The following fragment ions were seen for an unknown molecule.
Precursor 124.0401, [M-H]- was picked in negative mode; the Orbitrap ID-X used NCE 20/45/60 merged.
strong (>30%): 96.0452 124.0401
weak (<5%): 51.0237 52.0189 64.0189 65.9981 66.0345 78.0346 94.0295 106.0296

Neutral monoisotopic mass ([M-H]-): 124.0401 + 1.0073 = 125.0474 Da
We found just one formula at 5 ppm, C6H7NO2, with -2.4 ppm error and RDBE 4.
Subformula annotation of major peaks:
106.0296 C6H4NO-, loss of water (H2O)
96.0452 C5H6NO-, loss of carbon monoxide (CO)
94.0295 C5H4NO-, loss of formaldehyde (CH2O)
Structural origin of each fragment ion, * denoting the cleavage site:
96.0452 *c1ccc(O)cn1
94.0295 *c1ccc(O)cn1
The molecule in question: 6-(hydroxymethyl)pyridin-3-ol (C6H7NO2), SMILES C(O)c1ccc(O)cn1.
Identify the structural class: Organoheterocyclic compounds > Pyridines and derivatives > Hydroxypyridines
